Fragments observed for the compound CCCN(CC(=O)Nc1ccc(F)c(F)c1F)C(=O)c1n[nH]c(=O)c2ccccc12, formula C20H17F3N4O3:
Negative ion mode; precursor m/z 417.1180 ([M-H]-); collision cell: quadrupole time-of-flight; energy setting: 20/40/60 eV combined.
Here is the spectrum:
s, above 30% of base peak at m/z 417.118 [C20H16F3N4O3-]; 154.011 [C7H2F2NO-].
m, 5-30% at m/z 397.112 [C20H15F2N4O3-]; 312.060; 145.041 [C8H5N2O-]; 199.039; 146.022 [C6H3F3N-]; 244.110 [C13H14N3O2-].
